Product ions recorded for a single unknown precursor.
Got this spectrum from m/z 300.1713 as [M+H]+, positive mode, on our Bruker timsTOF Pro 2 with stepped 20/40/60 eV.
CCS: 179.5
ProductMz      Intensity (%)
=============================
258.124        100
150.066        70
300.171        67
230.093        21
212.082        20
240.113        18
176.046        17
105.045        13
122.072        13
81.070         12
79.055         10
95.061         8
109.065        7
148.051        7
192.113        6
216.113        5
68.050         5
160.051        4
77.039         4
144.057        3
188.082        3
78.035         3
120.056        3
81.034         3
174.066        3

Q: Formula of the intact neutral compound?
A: C17H21N3O2
Q: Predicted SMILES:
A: CC(C)n1nc(-c2ccco2)cc1NC(=O)C1CC12CCC2
